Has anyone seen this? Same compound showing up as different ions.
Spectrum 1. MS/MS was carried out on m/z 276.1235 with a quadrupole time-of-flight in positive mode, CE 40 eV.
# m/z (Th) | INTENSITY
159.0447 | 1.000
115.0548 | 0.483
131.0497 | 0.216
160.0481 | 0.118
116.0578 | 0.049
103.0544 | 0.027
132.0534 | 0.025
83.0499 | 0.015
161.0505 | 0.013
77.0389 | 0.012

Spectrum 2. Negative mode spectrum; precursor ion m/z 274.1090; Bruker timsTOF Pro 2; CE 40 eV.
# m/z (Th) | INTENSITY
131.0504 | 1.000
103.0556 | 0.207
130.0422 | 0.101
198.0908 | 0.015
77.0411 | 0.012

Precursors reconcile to 275.1162 from 276.1235 as [M+H]+; 275.1163 from 274.1090 as [M-H]-.
{"formula": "C15H17NO4", "fragments": "from the [M+H]+ precursor, 159.0447 C10H7O2+; 131.0497 C9H7O+; 115.0548 C9H7+", "smiles": "O=C(NCC1(CO)COC1)C1=Cc2ccccc2OC1"}
